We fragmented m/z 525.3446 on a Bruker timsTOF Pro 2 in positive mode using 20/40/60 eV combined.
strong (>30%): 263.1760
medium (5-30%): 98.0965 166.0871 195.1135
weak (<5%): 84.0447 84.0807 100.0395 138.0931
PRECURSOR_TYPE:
[2M+H]+
Top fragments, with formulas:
263.1760 C15H23N2O2+; 195.1135 C10H15N2O2+; 98.0965 C6H12N+
Which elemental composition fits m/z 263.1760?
C15H23N2O2+
Which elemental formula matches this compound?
C15H22N2O2
What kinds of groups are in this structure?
amide; lactam
Elucidated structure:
O=C(C1CC(=O)N(C2CCCC2)C1)N1CC2(CC2)C1
